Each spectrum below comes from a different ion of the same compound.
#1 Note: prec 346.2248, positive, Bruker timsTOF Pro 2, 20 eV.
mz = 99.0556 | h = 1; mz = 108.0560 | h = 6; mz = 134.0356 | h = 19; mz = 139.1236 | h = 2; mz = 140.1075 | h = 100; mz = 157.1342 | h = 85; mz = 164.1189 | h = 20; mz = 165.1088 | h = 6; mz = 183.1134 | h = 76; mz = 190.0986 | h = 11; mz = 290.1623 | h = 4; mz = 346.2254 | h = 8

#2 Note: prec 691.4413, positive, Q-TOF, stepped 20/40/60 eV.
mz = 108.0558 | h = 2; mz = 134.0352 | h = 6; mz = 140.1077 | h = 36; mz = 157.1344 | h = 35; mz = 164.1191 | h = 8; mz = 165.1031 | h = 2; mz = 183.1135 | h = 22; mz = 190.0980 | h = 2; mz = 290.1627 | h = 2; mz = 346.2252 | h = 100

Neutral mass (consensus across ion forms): 345.2175 from 346.2248 as [M+H]+; 345.2170 from 691.4413 as [2M+H]+
FORMULA: C18H27N5O2
FRAGMENTS: from the [M+H]+ precursor, 183.1134 C9H15N2O2+, 164.1189 C9H14N3+, 157.1342 C8H17N2O+, 140.1075 C8H14NO+, 134.0356 C6H4N3O+
SMILES: CC(C)(C)n1cc(C#N)cc1NC(=O)NCCN1CCCCCC1=O
NAME: 3-(1-tert-butyl-4-cyano-1H-pyrrol-2-yl)-1-[2-(2-oxoazepan-1-yl)ethyl]urea
